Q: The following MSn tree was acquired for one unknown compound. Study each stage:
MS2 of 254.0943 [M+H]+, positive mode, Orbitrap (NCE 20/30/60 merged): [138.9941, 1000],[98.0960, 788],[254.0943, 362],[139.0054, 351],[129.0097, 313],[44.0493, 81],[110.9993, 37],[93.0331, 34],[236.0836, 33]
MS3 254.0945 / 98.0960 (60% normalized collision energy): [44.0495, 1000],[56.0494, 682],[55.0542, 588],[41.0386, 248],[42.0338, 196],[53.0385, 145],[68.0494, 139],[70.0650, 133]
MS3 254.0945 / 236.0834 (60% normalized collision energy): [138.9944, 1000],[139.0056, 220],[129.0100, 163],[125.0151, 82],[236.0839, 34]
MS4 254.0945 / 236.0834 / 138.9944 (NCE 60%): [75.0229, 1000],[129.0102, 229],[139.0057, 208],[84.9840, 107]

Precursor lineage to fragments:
C13H17ClNO2+, minus C7H5ClO2 gives C6H12N+
C13H17ClNO2+, minus H2O gives C13H15ClNO+, minus C6H11N gives C7H4ClO+
formula: C13H16ClNO2
smiles: O=C(c1ccc(Cl)cc1)N1CCCCC1CO
